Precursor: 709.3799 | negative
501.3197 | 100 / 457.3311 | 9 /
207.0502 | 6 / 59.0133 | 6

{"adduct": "[M+HCOO]-", "formula": "C36H56O11", "fragments": "501.3197 C30H45O6-, 457.3311 C29H45O4-, 207.0502 C7H11O7-, 59.0133 C2H3O2-", "class": "Lipids and lipid-like molecules > Prenol lipids > Triterpenoids", "np_class": "Terpenoids; Triterpenoids; Oleanane triterpenoids", "smiles": "CC1(C)CCC2(C(=O)OC3OC(CO)C(O)C(O)C3O)CCC3(C)C(=CCC4C5(C)CC(O)C(O)C(C)(C=O)C5CCC43C)C2C1O", "instrument": "Orbitrap ID-X", "collision_energy": "30% (normalized)"}
